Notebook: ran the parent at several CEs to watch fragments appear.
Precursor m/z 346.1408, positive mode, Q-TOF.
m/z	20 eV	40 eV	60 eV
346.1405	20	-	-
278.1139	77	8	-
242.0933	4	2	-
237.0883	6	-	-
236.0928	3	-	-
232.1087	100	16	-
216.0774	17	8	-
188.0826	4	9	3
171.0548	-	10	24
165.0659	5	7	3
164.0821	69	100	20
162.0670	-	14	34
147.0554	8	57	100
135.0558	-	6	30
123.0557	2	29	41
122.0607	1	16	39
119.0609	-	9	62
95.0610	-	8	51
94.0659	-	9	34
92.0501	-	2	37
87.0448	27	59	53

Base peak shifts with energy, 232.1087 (C12H14N3O2+) first, then 147.0554 (C8H7N2O+) at the top of the ramp.
ADDUCT	[M+H]+
FRAGMENTS	278.1139 C13H16N3O4+; 232.1087 C12H14N3O2+; 216.0774 C11H10N3O2+; 171.0548 C10H7N2O+; 164.0821 C8H10N3O+; 162.0670 C8H8N3O+; 147.0554 C8H7N2O+; 123.0557 C6H7N2O+
FORMULA	C17H19N3O5
NAME	N-{4-[(5-cyclopropyl-1,2,4-oxadiazol-3-yl)methoxy]phenyl}-1,4-dioxane-2-carboxamide
SMILES	O=C(Nc1ccc(OCc2noc(C3CC3)n2)cc1)C1COCCO1
